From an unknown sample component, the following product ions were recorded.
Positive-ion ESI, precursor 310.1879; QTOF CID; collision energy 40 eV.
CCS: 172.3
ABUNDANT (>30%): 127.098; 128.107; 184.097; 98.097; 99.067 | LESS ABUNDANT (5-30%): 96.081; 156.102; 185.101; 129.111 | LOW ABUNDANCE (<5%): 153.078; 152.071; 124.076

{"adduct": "[M+H]+", "formula": "C14H23N5O3", "smiles": "CCn1nc(C)nc1NC(=O)CN1CCCCC(OC)C1=O"}
